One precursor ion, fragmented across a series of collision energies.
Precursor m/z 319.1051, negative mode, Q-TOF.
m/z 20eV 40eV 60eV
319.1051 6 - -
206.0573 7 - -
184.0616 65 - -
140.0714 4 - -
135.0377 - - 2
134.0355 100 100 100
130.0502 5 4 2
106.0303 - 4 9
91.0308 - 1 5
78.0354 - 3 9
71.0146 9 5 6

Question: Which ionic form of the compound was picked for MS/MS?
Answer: [M-H]-
Question: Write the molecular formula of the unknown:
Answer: C14H16N4O5
Question: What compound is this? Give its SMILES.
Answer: O=C(O)C1COCCN1C(=O)CCn1nc2ccccn2c1=O
